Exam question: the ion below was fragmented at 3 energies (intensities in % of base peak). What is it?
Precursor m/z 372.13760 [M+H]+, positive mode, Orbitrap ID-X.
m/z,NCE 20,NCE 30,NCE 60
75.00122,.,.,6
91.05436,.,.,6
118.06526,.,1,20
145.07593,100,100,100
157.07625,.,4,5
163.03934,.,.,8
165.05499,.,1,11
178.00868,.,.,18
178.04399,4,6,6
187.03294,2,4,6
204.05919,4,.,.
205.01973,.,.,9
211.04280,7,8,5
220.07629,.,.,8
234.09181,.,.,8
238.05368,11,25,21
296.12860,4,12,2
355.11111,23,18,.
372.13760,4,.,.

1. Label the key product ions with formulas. 355.11111 C19H19N2O3S+, 296.12860 C18H18NO3+, 238.05368 C11H12NO3S+, 165.05499 C9H9O3+, 145.07593 C9H9N2+, 118.06526 C8H8N+
2. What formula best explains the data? C19H21N3O3S
3. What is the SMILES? COc1cc(C2CC(c3ccccc3)=NN2C(N)=S)cc(OC)c1OC
